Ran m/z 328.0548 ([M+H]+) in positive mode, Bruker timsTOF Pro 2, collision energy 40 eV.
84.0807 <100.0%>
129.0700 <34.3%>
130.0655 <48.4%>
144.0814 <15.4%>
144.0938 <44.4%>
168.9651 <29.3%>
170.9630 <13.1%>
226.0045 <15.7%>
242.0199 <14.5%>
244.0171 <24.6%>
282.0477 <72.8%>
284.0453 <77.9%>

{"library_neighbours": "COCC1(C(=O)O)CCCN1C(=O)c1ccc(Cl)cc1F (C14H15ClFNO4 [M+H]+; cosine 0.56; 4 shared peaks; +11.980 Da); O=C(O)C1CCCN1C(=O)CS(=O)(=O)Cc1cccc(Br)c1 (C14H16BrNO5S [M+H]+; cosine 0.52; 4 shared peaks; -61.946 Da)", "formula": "C14H18BrNO3", "smiles": "CC(C)(O)C(=O)N1CCOC(c2ccccc2Br)C1"}
